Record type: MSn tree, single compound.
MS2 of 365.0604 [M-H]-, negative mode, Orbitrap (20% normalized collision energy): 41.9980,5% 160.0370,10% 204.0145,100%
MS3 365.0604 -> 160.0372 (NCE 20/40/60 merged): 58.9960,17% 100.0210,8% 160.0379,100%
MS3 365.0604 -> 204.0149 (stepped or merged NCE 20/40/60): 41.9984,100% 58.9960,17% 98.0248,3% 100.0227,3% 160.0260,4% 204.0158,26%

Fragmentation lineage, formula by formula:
C14H16F3N2O2S2- -(C7H11NO2S2)-> C7H5F3N-
C14H16F3N2O2S2- -(C7H6F3N)-> C7H10NO2S2-
formula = C14H17F3N2O2S2
smiles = O=C(NCC1(O)CSCCSC1)Nc1ccc(C(F)(F)F)cc1
